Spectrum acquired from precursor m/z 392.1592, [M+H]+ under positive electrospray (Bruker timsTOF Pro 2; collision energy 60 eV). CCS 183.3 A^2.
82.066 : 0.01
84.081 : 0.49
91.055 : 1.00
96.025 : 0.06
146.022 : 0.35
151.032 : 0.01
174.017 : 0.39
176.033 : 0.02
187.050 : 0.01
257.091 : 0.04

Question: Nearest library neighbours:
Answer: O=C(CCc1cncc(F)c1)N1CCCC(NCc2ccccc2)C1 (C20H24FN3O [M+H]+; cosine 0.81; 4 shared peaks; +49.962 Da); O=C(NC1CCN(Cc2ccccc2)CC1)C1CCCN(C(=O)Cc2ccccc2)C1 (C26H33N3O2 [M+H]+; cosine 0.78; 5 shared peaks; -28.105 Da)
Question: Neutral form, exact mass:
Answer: 391.1508
Question: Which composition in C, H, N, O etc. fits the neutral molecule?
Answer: C20H20F3N3O2
Question: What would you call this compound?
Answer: N-[1-(2-phenylacetyl)piperidin-3-yl]-2-(trifluoromethyl)pyridine-3-carboxamide
Question: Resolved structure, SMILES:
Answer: O=C(NC1CCCN(C(=O)Cc2ccccc2)C1)c1cccnc1C(F)(F)F
